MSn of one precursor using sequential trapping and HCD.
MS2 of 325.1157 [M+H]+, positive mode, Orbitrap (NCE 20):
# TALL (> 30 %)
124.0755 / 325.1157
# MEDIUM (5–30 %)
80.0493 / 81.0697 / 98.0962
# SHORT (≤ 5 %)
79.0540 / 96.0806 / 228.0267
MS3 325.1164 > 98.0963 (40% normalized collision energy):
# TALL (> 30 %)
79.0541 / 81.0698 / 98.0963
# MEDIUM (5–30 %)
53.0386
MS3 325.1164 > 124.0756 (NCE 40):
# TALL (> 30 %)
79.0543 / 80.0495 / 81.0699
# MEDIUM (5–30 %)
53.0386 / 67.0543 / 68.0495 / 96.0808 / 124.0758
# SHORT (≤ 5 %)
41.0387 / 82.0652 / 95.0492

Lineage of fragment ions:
C16H16F3N2O2+ -(C10H4F3NO2)-> C6H12N+
C16H16F3N2O2+ -(C9H6F3NO)-> C7H10NO+
1. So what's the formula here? C16H15F3N2O2
2. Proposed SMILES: O=C(c1cc2ccc(OC(F)(F)F)cc2[nH]1)N1CC2CCC1C2
